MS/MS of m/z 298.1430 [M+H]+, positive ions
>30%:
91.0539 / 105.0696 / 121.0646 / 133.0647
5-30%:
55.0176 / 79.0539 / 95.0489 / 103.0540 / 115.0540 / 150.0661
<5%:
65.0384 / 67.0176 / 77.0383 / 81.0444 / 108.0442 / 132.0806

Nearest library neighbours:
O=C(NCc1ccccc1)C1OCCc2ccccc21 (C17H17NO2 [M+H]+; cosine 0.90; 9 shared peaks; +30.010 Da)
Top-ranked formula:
C18H19NO3
Which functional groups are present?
amide; alcohol; methoxy; benzene ring
Candidate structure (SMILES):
COc1cccc(CC(=O)NC2c3ccccc3CC2O)c1
MS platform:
Orbitrap ID-X
Energy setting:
60% (normalized)
